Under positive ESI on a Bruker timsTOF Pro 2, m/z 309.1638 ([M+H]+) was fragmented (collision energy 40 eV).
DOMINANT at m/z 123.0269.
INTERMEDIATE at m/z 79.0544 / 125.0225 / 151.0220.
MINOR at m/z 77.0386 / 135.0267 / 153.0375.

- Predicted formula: C16H24N2O2S
- Name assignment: 1-[4-(3-cyclopropylthiophene-2-carbonyl)piperazin-1-yl]butan-2-ol
- Report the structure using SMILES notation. CCC(O)CN1CCN(C(=O)c2sccc2C2CC2)CC1
